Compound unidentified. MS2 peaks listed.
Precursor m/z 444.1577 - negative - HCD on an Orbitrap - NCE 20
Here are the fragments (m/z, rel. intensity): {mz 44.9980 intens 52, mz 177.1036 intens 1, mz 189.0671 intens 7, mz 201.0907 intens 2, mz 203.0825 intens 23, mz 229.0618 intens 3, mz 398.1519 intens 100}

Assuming [M+HCOO]-, subtracting the adduct gives 444.1577 - 44.9982 = 399.1595 Da for the neutral.
Within 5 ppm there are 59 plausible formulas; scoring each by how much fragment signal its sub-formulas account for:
C21H22FN3O4 +0.2 ppm, 100%
C17H21N9OS +1.3 ppm, 100%
C18H23F2N3O5 -2.7 ppm, 100%
C24H21N3O3 +3.0 ppm, 100%
Coverage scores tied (C21H22FN3O4, C24H21N3O3); formula set to C21H22FN3O4 (+0.2 ppm, RDBE 12).
Subformula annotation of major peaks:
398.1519 C21H21FN3O4-, loss of formic acid from the adduct (CH2O2)
203.0825 C11H11N2O2-, loss of C11H12FNO4
189.0671 C10H9N2O2-, loss of C12H14FNO4
Interpreted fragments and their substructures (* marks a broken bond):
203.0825 *Cn1c(=O)n(CC)c(=O)c2ccccc21
189.0671 *n1c(=O)n(CC)c(=O)c2ccccc21
Result: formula C21H22FN3O4, SMILES Fc1ccc(OC)c(C(C)NC(=O)Cn2c(=O)n(CC)c(=O)c3ccccc32)c1
